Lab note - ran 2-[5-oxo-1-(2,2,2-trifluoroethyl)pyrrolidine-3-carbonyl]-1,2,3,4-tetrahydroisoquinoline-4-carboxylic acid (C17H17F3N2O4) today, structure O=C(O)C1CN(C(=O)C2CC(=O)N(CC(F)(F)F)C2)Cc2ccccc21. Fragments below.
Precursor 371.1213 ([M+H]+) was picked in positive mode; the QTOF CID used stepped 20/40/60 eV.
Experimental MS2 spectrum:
| m/z | rel. int. | ion |
|---|---|---|
| 325.1158 | 100 | C16H16F3N2O2+ |
| 132.0817 | 83 |  |
| 371.1218 | 35 | C17H18F3N2O4+ |
| 130.0659 | 27 | C6H9FNO+ |
| 186.0920 | 20 |  |
| 260.0917 | 18 | C14H14NO4+ |
| 166.0478 | 16 | C6H7F3NO+ |
| 214.0861 | 14 | C13H12NO2+ |
| 112.0377 | 14 | C3H5F3N+ |
| 115.0549 | 10 |  |
| 232.0972 | 10 | C13H14NO3+ |
| 178.0871 | 9 |  |
| 133.0658 | 8 |  |
| 138.0534 | 8 | C5H7F3N+ |
| 146.0418 | 5 |  |
| 110.0214 | 4 | C3H3F3N+ |
CCS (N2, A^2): 177.9
